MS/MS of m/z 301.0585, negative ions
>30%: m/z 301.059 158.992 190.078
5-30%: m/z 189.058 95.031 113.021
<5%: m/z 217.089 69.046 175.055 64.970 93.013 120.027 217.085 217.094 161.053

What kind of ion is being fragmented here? [M-H]-. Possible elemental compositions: C14H14N4S2 (-0.7 ppm), C11H12F2N4O2S (+2.9 ppm), C15H17Cl2FO (+5.7 ppm); 60 CHNOPSFCl formulas within 10 ppm. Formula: C11H12F2N4O2S. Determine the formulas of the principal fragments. 158.992 C6H4FO2S-; 113.021 C6H3F2-; 95.031 C6H4F-. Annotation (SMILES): CCn1cnnc1CNS(=O)(=O)c1c(F)cccc1F. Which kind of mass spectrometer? Bruker timsTOF Pro 2. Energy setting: 20 eV. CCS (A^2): 161.6.
